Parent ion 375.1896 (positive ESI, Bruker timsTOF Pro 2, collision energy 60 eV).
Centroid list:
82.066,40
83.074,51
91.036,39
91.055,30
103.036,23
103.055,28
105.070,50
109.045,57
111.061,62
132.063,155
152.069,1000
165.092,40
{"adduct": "[M+H]+", "formula": "C18H25F3N2O3", "fragments": "152.069 C6H9F3N+; 132.063 C6H8F2N+; 83.074 C5H9N+", "diagnostic_ions": "91.055 = benzyl/tropylium", "smiles": "COc1ccc(CCNC(=O)N2CCC(C(F)(F)F)C2(C)C)c(OC)c1"}
